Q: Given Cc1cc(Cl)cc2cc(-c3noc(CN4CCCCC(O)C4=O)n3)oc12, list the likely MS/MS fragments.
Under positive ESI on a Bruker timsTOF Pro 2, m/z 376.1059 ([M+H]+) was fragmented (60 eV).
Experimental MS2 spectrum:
s, over 30%	85.065 114.092
m, 5 to 30%	70.066 96.081
w, up to 5%	67.054 86.097 94.065 142.088 192.021 205.017
CCS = 196.8
